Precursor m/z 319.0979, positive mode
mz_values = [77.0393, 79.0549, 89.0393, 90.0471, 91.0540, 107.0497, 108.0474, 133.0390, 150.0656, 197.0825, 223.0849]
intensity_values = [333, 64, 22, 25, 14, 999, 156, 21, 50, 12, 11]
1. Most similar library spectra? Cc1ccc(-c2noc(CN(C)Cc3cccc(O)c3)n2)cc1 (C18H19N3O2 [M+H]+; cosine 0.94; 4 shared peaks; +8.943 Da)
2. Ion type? [M+H]+
3. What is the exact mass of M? 318.0899
4. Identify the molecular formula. C13H14N6O2S
5. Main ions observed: 79.0549 C6H7+; 77.0393 C6H5+
6. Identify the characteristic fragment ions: 77.0393 = phenyl
7. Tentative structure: c1nc2nc(N)nc(NCc3ccc(S(C)(=O)=O)cc3)c2[nH]1
8. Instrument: Bruker timsTOF Pro 2
9. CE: 60 eV
10. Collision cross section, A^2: 179.2
